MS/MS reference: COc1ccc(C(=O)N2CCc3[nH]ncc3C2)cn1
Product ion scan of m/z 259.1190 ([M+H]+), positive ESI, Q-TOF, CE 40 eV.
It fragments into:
high: m/z 165.0667 [C8H9N2O2+],138.0558 [C7H8NO2+],136.0400 [C7H6NO2+],108.0450 [C6H6NO+]
mid: m/z 150.0431 [C7H6N2O2+],122.0722 [C6H8N3+],106.0294 [C6H4NO+],95.0135
CCS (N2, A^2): 162.9
